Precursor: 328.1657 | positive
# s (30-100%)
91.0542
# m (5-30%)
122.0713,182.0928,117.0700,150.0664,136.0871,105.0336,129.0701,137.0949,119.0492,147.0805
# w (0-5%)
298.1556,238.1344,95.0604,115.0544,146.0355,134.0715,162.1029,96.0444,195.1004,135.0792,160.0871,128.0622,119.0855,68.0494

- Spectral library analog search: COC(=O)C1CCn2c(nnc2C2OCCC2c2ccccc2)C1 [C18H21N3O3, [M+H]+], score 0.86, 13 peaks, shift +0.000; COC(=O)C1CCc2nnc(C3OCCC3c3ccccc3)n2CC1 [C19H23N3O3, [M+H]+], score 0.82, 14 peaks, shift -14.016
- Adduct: [M+H]+
- Candidate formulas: C18H21N3O3 (+0.4 ppm), C12H27Cl2N5O (-2.6 ppm), C13H21F4N3O2 (+4.4 ppm), C15H28ClF2NS (-4.5 ppm), C16H26NO4P (-4.7 ppm); 18 CHNOPSFCl formulas within 5 ppm
- Elemental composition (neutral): C18H21N3O3
- Formula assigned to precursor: C18H22N3O3+
- Annotate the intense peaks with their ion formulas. 182.0928 C8H12N3O2+; 150.0664 C7H8N3O+; 122.0713 C6H8N3+; 117.0700 C9H9+; 91.0542 C7H7+
- Motif-indicating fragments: 91.0542 = benzyl/tropylium
- Functional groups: ester; methoxy; benzene ring
- Which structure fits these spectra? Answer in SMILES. COC(=O)C1CCc2nnc(C3OCCC3c3ccccc3)n2C1
- Which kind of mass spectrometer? Orbitrap ID-X
- Collision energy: NCE 60
